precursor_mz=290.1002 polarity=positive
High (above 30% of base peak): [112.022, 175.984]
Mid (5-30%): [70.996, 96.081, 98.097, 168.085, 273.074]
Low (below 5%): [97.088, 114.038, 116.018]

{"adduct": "[M+H]+", "candidate_formulas": "C11H19N3O2S2 (+3.6 ppm), C6H11F4N7O2 (+6.5 ppm), C6H17F2N7S2 (-8.9 ppm); 37 CHNOPSFCl formulas within 10 ppm", "formula": "C11H19N3O2S2", "fragments": "273.074 C11H17N2O2S2+, 175.984 C5H6NO2S2+, 112.022 C5H6NS+, 98.097 C6H12N+, 96.081 C6H10N+", "rdbe": "4", "groups": "primary amine, sulfonamide, piperidine, thiazole", "name": "1-{1-[(2,4-dimethyl-1,3-thiazol-5-yl)sulfonyl]piperidin-4-yl}methanamine", "smiles": "Cc1nc(C)c(S(=O)(=O)N2CCC(CN)CC2)s1", "instrument": "Bruker timsTOF Pro 2", "collision_energy": "40 eV", "ccs": "166.9"}
